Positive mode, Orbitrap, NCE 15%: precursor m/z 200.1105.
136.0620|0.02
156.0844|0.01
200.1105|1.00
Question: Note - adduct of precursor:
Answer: [M+H]+
Question: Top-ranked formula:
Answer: C10H17NOS
Question: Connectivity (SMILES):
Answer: CC1OC2(CS1)CN1CCC2CC1
Question: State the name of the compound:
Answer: Cevimeline
